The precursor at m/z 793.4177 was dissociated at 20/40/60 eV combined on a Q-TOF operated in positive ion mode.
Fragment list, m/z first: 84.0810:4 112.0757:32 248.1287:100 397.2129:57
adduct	[2M+H]+
neutral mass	396.2049
fragments	397.2129 C23H29N2O4+; 248.1287 C14H18NO3+; 112.0757 C6H10NO+; 84.0810 C5H10N+
formula	C23H28N2O4
rdbe	11
smiles	COc1cc(CNC2c3ccccc3CC2O)ccc1OCC(=O)N1CCCC1
